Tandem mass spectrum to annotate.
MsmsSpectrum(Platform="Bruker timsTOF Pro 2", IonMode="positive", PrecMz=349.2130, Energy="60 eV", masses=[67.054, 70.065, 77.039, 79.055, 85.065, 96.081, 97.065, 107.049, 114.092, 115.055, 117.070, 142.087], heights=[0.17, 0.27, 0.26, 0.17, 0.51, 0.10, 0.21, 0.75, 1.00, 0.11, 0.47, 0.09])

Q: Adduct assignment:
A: [M+H]+
Q: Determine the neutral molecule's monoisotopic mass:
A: 348.2049
Q: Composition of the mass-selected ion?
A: C19H29N2O4+
Q: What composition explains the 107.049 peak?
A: C7H7O+
Q: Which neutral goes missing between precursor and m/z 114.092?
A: C13H17NO3
Q: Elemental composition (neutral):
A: C19H28N2O4
Q: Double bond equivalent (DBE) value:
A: 7
Q: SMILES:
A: CC(C)Oc1cccc(CN(C)C(=O)CN2CCCCC(O)C2=O)c1
